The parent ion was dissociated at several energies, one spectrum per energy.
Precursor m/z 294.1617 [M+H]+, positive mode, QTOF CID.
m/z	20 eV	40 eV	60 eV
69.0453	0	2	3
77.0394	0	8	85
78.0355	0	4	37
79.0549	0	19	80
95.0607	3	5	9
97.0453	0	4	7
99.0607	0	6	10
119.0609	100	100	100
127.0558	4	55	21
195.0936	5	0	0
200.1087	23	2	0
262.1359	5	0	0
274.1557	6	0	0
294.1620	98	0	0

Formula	C15H20FN3O2
Smiles	COC1CC(c2ncc[nH]2)N(C(=O)C(F)=C2CCCC2)C1
